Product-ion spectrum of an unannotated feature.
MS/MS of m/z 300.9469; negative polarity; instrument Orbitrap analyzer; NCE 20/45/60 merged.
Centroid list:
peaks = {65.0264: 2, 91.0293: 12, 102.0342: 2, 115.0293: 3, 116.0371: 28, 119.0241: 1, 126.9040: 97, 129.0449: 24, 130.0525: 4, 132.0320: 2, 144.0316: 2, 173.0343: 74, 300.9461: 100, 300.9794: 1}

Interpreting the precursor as [M-H]- gives M = 300.9469 + 1.0073, i.e. 301.9542 Da.
Elemental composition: C9H7IN2O2, -3.5 ppm, RDBE 7.
Candidate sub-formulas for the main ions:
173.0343 C9H5N2O2-, loss of hydrogen iodide (HI)
130.0525 C8H6N2-, loss of CIO2
129.0449 C8H5N2-, loss of CHIO2
126.9040 I-, loss of C9H6N2O2; iodide
116.0371 C7H4N2-, loss of C2H2IO2
Bond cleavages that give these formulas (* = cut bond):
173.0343 *c1cc2cn[nH]c2cc1C(=O)OC
116.0371 *c1cc2cn[nH]c2cc1*
Formula C9H7IN2O2 - structure COC(=O)c1cc2[nH]ncc2cc1I.
